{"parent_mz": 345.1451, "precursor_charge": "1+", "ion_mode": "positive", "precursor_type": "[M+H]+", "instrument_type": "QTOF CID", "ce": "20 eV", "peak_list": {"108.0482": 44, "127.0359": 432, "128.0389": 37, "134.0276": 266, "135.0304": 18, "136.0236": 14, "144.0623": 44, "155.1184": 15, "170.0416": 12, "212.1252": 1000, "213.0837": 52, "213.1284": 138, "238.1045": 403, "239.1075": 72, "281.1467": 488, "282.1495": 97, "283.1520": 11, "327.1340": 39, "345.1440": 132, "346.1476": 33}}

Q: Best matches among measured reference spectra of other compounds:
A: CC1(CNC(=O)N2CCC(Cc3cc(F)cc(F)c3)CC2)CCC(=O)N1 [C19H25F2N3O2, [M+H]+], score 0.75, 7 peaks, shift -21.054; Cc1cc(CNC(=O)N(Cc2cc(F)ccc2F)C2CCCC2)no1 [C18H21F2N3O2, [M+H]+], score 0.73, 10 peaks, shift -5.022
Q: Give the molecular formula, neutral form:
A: C16H22F2N2O2S
Q: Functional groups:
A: urea; benzene ring; aryl fluoride
Q: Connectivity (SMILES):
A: CS(=O)CCNC(=O)N(Cc1cc(F)ccc1F)C1CCCC1
